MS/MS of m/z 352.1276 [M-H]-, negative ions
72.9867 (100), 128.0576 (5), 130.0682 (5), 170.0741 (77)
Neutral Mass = 353.1344
Formula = C15H23N5OS2
Precursor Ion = C15H22N5OS2-
Name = 1-ethyl-3-[5-(pentan-3-yl)-1,3,4-thiadiazol-2-yl]-1-[2-(1,3-thiazol-2-yl)ethyl]urea
Smiles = CCC(CC)c1nnc(NC(=O)N(CC)CCc2nccs2)s1
Instrument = Bruker timsTOF Pro 2
Collision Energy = 60 eV
Ccs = 192.1
